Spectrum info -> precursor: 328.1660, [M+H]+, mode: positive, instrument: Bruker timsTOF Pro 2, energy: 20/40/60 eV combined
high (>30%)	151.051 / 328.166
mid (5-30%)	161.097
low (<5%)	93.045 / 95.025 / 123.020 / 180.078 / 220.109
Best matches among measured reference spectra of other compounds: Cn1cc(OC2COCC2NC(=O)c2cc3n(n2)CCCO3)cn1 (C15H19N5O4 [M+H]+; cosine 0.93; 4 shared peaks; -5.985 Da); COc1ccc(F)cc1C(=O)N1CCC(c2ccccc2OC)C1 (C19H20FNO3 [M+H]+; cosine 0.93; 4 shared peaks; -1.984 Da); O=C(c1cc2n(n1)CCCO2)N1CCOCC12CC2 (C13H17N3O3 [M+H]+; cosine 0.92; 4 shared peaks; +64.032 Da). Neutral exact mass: 327.1583. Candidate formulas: C18H21N3O3 (+1.3 ppm), C15H22FN3O4 (-2.2 ppm), C13H21F4N3O2 (+5.3 ppm), C18H21F4N (-7.0 ppm); 36 CHNOPSFCl formulas within 10 ppm. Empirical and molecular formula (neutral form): C18H21N3O3. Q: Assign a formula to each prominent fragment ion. 161.097 C11H13O+, 151.051 C7H7N2O2+, 95.025 C4H3N2O+. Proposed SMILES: COc1ccc(C2CCN(C(=O)c3cc4n(n3)CCCO4)C2)cc1.
